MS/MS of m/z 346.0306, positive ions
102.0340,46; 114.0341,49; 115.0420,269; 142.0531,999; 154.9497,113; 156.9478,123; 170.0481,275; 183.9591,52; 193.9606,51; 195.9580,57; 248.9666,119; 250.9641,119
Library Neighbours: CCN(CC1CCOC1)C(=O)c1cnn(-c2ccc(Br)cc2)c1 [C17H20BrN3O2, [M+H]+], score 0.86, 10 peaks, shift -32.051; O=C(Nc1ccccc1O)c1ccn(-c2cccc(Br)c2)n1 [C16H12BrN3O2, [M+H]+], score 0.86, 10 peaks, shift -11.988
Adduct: [M+H]+
Neutral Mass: 345.0225
Formula: C14H12BrN5O
Smiles: c1cc(-n2cc(C(=O)Nc3cnn(C)c3)cn2)ccc1Br
Instrument: Bruker timsTOF Pro 2
Collision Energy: 60 eV
Ccs: 183.8
